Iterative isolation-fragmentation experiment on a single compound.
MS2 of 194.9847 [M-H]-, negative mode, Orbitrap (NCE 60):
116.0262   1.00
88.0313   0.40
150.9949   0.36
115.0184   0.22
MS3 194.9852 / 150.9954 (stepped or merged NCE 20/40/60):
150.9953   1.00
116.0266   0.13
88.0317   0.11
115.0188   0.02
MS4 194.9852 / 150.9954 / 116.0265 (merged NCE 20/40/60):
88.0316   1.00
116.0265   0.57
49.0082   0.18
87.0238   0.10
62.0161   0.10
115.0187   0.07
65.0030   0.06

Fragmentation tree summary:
C9H4ClO3-, minus CO2 gives C8H4ClO-, minus Cl gives C8H4O-
Q: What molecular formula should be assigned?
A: C9H5ClO3
Q: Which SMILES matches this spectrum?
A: O=C(O)c1c(Cl)oc2ccccc12
Q: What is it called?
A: 2-chloro-1-benzofuran-3-carboxylic acid
